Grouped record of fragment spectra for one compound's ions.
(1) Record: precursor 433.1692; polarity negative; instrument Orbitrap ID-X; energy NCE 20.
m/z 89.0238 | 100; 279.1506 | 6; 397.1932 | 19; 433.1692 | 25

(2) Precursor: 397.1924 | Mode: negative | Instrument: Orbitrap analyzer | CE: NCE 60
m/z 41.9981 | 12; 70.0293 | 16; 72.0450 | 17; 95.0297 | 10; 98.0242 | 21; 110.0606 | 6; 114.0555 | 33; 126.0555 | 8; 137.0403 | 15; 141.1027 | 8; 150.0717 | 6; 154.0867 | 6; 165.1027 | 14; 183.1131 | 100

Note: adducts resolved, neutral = 398.1998 from 433.1692 as [M+Cl]-, 398.1997 from 397.1924 as [M-H]-.
1. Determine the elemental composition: C23H27FN2O3
2. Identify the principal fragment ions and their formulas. from the [M-H]- precursor, 183.1131 C9H15N2O2-; 114.0555 C5H8NO2-; 98.0242 C4H4NO2-; 72.0450 C3H6NO-; 70.0293 C3H4NO-
3. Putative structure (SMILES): CC(O)(CNC(=O)C1CCCN(C(=O)Cc2ccccc2)C1)c1ccc(F)cc1
